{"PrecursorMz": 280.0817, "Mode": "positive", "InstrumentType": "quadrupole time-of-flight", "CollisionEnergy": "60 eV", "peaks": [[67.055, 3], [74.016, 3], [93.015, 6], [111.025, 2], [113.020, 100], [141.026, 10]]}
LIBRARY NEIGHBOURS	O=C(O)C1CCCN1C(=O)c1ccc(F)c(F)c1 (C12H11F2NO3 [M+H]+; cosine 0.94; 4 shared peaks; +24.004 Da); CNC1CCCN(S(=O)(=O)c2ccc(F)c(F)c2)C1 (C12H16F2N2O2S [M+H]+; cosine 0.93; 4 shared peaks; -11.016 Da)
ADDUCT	[M+H]+
CANDIDATE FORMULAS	C13H13NO6 (+0.5 ppm), C11H15F2NO3S (+1.3 ppm), C11H13ClF3N3 (-2.1 ppm), C12H8F3N5 (+4.5 ppm), C17H13NOS (+9.5 ppm); 28 CHNOPSFCl formulas within 10 ppm
FORMULA	C11H15F2NO3S
GROUPS	alcohol; sulfonamide; benzene ring; aryl fluoride
SMILES	CCC(CCO)NS(=O)(=O)c1ccc(F)c(F)c1
